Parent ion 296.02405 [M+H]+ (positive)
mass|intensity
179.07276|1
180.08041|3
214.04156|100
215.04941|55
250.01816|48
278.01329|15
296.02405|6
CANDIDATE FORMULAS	C14H11Cl2NO2 (+0.3 ppm), C10H12ClFNO4P (-3.0 ppm), C10H3F6N3O (-4.3 ppm); 28 CHNOPSFCl formulas within 5 ppm
FORMULA	C14H11Cl2NO2
CLASS	Halobenzenes
SMILES	O=C(O)Cc1ccccc1Nc1c(Cl)cccc1Cl
NAME	diclofenac
INSTRUMENT	Orbitrap ID-X
COLLISION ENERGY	stepped or merged NCE 15/20/60
